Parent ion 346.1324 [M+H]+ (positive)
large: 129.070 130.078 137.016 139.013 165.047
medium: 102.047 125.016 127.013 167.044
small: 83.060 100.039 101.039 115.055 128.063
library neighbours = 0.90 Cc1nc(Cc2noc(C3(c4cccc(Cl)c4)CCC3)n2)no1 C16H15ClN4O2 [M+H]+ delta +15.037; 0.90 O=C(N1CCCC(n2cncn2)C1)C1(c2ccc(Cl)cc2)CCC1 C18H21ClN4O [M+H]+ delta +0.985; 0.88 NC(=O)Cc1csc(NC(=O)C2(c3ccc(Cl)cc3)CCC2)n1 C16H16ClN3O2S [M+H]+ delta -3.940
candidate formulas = C11H20ClN9S (+0.1 ppm), C18H20ClN3O2 (+2.1 ppm), C14H26Cl2FNO3 (-6.5 ppm), C12H27NO6S2 (-8.3 ppm), C12H25Cl2N3O4 (+8.4 ppm); 67 CHNOPSFCl formulas within 10 ppm
formula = C18H20ClN3O2
rdbe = 10
name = N-[1-(4-chlorophenyl)cyclobutyl]-3-(3-cyclopropyl-1,2,4-oxadiazol-5-yl)propanamide
smiles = O=C(CCc1nc(C2CC2)no1)NC1(c2ccc(Cl)cc2)CCC1
instrument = Bruker timsTOF Pro 2
collision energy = 40 eV
ccs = 183.5
